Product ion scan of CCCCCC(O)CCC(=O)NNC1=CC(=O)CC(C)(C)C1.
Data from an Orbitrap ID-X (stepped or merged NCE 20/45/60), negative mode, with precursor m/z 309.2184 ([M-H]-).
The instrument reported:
41.998	10	CNO-
71.013	4
72.045	2	C3H6NO-
81.021	10	C4H3NO-
99.081	3	C6H11O-
122.060	51	C7H8NO-
137.083	22	C8H11NO-
138.091	24	C8H12NO-
152.070	4	C8H10NO2-
153.102	45	C8H13N2O-
309.216	100	C17H29N2O3-
